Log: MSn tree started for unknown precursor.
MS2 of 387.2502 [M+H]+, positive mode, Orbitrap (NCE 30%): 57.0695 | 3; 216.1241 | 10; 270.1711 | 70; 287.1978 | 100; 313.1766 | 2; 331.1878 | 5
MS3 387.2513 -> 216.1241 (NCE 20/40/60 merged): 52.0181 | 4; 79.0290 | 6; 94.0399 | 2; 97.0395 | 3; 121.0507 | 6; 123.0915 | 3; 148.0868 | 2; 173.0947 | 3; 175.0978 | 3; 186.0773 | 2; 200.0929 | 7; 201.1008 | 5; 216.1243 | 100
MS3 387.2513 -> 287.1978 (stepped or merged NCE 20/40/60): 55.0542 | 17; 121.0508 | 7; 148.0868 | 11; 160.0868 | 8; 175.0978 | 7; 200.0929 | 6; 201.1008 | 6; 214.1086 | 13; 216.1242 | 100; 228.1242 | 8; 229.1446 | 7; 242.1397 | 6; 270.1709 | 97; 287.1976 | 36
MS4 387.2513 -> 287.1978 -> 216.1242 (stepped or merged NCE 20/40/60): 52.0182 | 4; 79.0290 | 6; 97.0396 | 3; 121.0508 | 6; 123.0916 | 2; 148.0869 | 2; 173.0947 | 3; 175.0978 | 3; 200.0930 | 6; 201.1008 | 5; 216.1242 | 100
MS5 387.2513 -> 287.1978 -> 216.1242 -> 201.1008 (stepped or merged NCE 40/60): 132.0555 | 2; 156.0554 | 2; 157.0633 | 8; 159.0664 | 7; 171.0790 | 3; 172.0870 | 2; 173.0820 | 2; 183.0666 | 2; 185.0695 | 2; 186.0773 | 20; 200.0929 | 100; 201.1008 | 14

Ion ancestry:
C20H31N6O2+ -(C9H17NO2)-> C11H14N5+
C20H31N6O2+ -(C5H8O2)-> C15H23N6+ -(C4H9N)-> C11H14N5+ -(CH3)-> C10H11N5+
Q: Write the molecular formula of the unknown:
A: C20H30N6O2
Q: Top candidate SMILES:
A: Cc1nn(-c2nccnc2N2CCC(NC(=O)OC(C)(C)C)CC2)c(C)c1C
